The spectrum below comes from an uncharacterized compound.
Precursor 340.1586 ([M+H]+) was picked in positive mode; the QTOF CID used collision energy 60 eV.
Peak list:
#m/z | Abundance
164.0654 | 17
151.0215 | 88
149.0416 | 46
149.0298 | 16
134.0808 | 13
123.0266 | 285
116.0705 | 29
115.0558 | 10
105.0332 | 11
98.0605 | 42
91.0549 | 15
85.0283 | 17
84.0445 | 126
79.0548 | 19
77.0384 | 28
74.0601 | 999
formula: C17H25NO4S
smiles: COC(=O)C(C)(CO)NC(=O)CSc1ccc(C(C)(C)C)cc1
